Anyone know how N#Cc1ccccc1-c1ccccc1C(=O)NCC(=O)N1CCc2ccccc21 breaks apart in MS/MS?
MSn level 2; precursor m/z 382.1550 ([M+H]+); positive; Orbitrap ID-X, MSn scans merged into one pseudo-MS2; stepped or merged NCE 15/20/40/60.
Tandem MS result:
120.0807 = 1000 "C8H10N+"
206.0601 = 611 "C14H8NO+"
196.0757 = 339 "C13H10NO+"
263.0818 = 299 "C16H11N2O2+"
169.0648 = 253
178.0652 = 206 "C13H8N+"
95.0491 = 171
177.0573 = 166 "C13H7N+"
